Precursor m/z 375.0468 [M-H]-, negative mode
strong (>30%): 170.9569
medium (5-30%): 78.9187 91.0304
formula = C16H17BrN4O2
fragments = 170.9569 C5H4BrN2-, 91.0304 C5H3N2-, 78.9187 Br-
groups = methoxy; urea; pyridine; aryl bromide
smiles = COc1ccc(C(NC(=O)Nc2ccncc2Br)C2CC2)cn1
name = 1-(3-bromopyridin-4-yl)-3-[cyclopropyl(6-methoxypyridin-3-yl)methyl]urea
instrument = Bruker timsTOF Pro 2
collision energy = 40 eV
ccs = 184.6
